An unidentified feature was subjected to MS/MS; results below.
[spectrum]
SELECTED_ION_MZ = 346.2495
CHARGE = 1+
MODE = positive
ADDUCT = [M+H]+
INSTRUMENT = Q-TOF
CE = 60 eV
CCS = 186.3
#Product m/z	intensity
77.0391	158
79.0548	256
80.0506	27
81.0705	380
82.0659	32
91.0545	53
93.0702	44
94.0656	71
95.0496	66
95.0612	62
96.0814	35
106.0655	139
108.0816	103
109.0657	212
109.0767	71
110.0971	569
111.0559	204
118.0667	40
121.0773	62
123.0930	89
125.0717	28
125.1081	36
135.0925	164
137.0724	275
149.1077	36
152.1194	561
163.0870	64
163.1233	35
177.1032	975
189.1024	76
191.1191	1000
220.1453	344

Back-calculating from [M+H]+, 346.2495 - 1.0073 yields a neutral mass of 345.2422 Da.
10 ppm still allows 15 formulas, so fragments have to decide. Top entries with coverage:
C20H31N3O2 +1.7 ppm, 100%
C18H36NO3P -3.1 ppm, 81%
C15H32ClN7 +4.2 ppm, 73%
C13H28FN9O +6.2 ppm, 62%
C16H27N9 +9.5 ppm, 87%
C16H27N9 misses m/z 137.0724; C20H31N3O2 gets it as C7H9N2O+.
Formula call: C20H31N3O2 | +1.7 ppm | RDBE 7
Here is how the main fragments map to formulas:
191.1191 C11H15N2O+, loss of C9H17NO
177.1032 C10H13N2O+, loss of C10H19NO
152.1194 C8H14N3+, loss of C12H18O2
110.0971 C7H12N+, loss of C13H20N2O2
81.0705 C6H9+, loss of C14H23N3O2
Observed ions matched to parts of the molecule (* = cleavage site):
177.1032 *C1CCCC1(*)c1nnc(C2CC2)o1
110.0971 *N1CC2CCCC2(*)C1
In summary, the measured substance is C1CC1c1nnc(C23CCCC2CN(C(=O)C(CCC)CCC)C3)o1, of composition C20H31N3O2.
